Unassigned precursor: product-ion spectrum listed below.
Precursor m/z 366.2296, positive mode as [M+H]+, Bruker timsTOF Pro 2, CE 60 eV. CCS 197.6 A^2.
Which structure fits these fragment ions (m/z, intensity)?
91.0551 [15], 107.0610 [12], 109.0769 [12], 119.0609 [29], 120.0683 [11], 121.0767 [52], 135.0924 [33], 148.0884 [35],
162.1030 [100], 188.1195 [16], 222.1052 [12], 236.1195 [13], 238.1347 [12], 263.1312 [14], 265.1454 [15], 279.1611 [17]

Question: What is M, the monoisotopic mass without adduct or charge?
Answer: 365.2216
Question: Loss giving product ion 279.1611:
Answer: C4H9NO
Question: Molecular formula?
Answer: C21H27N5O
Question: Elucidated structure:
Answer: Cc1cccc(-c2nn3c(N4CCN(CCO)CC4)cc(C)nc3c2C)c1
